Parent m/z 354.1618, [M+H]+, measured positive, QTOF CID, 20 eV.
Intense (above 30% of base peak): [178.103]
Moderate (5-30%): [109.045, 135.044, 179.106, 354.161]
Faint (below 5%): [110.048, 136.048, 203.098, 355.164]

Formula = C20H20FN3O2
Groups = methoxy, tertiary amine, benzene ring, aryl fluoride
Smiles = COc1ccc(-c2nc(CN(Cc3ccccc3F)C3CC3)no2)cc1
